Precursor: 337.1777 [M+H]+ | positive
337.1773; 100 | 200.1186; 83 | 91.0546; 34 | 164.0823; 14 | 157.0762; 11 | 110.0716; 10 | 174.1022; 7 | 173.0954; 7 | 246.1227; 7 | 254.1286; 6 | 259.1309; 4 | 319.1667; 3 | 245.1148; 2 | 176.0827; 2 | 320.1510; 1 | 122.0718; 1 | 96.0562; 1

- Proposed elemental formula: C18H20N6O
- Peak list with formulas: 200.1186 C12H14N3+, 164.0823 C8H10N3O+, 157.0762 C10H9N2+, 110.0716 C5H8N3+, 91.0546 C7H7+
- Structural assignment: Cn1cc(N2CCC(Nc3cnn(Cc4ccccc4)c3)C2=O)cn1
- MS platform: Bruker timsTOF Pro 2
- CE: 20 eV
- CCS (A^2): 189.7
